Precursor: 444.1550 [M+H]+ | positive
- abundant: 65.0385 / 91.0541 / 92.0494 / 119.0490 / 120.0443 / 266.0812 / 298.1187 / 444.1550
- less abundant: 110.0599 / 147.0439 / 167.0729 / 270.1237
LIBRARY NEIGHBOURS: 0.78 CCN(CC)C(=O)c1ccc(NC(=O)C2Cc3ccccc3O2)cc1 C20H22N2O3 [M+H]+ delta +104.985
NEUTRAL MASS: 443.1481
FORMULA: C25H21N3O5
FRAGMENTS: 298.1187 C16H16N3O3+; 270.1237 C15H16N3O2+; 266.0812 C16H12NO3+; 120.0443 C7H6NO+; 119.0490 C8H7O+; 92.0494 C6H6N+; 91.0541 C7H7+; 65.0385 C5H5+
SMILES: CC1Oc2ccc(NC(=O)c3cccc(NC(=O)C4Cc5ccccc5O4)c3)cc2NC1=O
INSTRUMENT: Orbitrap ID-X, MSn scans merged into one pseudo-MS2
COLLISION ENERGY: stepped or merged NCE 20/30/40/60
